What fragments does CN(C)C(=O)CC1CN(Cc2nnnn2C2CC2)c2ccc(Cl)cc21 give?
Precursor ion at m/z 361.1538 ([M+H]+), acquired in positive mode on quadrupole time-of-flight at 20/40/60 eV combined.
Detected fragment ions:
72.045 | 4 C3H6NO+
131.073 | 6 C9H9N+
143.073 | 12 C10H9N+
164.026 | 16 C9H7ClN+
166.042 | 34 C9H9ClN+
178.042 | 23 C10H9ClN+
206.037 | 5 C11H9ClNO+
208.053 | 8 C11H11ClNO+
251.095 | 100 C13H16ClN2O+
361.154 | 3 C17H22ClN6O+
CCS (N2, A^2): 181.2
